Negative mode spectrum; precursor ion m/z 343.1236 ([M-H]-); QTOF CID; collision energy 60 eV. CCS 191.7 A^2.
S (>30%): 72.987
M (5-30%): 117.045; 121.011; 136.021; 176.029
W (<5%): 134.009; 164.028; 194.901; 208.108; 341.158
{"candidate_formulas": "C17H26ClO3P (+0.2 ppm), C17H20N4O2S (+0.5 ppm), C17H25FO2S2 (+8.4 ppm); 69 CHNOPSFCl formulas within 10 ppm", "formula": "C17H20N4O2S", "fragments": "176.029 C8H6N3S-", "groups": "urea; benzene ring", "smiles": "O=C(Nc1nnc(-c2ccccc2)s1)NC1(C2CCCCO2)CC1"}
